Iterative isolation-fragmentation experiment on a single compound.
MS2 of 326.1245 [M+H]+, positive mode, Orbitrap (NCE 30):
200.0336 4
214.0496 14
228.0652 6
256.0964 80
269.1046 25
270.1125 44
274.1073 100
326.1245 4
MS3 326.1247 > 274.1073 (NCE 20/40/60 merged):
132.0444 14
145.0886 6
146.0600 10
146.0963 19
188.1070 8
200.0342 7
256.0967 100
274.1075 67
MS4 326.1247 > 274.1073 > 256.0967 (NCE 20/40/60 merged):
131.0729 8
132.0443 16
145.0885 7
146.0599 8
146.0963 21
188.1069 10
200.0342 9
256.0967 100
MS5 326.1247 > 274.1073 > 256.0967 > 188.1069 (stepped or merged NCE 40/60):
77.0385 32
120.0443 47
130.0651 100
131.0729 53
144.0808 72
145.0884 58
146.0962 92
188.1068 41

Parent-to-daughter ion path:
C16H16N5O3+ -(H4O3)-> C16H12N5+
Q: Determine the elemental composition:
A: C16H15N5O3
Q: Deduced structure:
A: CC1n2c(=O)c(C(=O)c3nn[nH]n3)c(O)c3cccc(c32)C1(C)C
